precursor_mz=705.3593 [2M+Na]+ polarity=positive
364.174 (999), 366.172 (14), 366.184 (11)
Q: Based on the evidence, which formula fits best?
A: C18H23N5O2
Q: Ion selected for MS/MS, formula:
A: C36H46N10NaO4+
Q: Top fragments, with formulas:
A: 364.174 C18H23N5NaO2+
Q: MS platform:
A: Bruker timsTOF Pro 2
Q: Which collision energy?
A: stepped 20/40/60 eV
Q: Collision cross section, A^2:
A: 278.2
